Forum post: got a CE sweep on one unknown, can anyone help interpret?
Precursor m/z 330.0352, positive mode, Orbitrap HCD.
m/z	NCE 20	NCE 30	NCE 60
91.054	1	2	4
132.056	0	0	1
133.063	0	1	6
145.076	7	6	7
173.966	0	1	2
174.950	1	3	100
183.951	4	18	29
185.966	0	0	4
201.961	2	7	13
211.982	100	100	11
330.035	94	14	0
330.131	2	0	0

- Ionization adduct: [M+H]+
- What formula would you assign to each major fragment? 211.982 C7H7BrN3+; 183.951 C5H3BrN3+
- Give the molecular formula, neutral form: C14H12BrN5
- SMILES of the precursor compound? Brc1cnc(N2CC(n3cnc4ccccc43)C2)nc1
